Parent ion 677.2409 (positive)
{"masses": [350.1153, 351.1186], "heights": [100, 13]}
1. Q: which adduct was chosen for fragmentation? [2M+Na]+
2. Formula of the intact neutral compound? C14H21N3O4S
3. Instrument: Bruker timsTOF Pro 2
4. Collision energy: 20 eV
5. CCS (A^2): 246.3
